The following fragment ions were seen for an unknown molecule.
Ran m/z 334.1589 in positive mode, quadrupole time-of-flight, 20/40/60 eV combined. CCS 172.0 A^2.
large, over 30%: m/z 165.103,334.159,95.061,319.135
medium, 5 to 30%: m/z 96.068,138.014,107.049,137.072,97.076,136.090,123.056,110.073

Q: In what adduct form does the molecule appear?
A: [M+H]+
Q: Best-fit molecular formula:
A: C17H23N3O2S
Q: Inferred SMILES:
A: Cn1ccnc1C1OCCCC1NCc1ccc(S(C)=O)cc1
